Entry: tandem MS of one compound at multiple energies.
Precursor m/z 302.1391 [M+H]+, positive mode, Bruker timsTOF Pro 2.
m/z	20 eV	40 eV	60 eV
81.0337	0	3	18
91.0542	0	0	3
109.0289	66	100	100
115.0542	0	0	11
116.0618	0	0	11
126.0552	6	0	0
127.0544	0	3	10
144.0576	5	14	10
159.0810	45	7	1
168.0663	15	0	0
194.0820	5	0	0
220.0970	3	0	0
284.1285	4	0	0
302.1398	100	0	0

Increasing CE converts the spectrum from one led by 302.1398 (C17H20NO4+) to one led by 109.0289 (C6H5O2+).
{"fragments": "168.0663 C8H10NO3+; 159.0810 C11H11O+; 144.0576 C10H8O+; 116.0618 C9H8+; 115.0542 C9H7+; 109.0289 C6H5O2+; 81.0337 C5H5O+", "formula": "C17H19NO4", "smiles": "COc1cccc(C2CC(O)CN2C(=O)c2coc(C)c2)c1", "name": "5-(3-methoxyphenyl)-1-(5-methylfuran-3-carbonyl)pyrrolidin-3-ol"}
